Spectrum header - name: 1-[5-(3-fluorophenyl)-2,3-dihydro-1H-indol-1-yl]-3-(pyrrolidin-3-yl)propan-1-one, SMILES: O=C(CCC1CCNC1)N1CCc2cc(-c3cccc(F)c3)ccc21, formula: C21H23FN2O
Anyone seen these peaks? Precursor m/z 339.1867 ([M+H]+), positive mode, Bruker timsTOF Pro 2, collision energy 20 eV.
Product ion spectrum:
82.0659 (6), 126.0919 (95), 214.1036 (7), 339.1874 (100)
Ion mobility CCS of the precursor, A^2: 191.5
